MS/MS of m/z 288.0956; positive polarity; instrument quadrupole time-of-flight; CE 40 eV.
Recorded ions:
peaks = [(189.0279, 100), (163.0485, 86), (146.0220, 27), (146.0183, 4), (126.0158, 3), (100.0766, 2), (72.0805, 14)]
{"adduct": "[M+H-NH3]+", "formula": "C12H15F3N4O2", "smiles": "CC(C)(CNC(=O)Nc1cc(C(F)(F)F)ccn1)C(N)=O"}
